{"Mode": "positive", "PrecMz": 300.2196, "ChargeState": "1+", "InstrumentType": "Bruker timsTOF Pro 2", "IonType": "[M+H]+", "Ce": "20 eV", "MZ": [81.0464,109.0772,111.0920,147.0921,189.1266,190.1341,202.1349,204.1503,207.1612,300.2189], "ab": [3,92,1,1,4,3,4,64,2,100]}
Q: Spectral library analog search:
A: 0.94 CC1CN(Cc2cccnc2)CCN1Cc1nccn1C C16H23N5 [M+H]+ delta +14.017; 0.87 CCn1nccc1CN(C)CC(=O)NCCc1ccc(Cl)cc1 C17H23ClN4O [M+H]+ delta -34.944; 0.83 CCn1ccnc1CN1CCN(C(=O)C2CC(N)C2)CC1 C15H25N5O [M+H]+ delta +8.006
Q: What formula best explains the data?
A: C17H25N5
Q: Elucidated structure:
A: CCn1ccnc1CN1CCN(Cc2cccnc2)CC1C
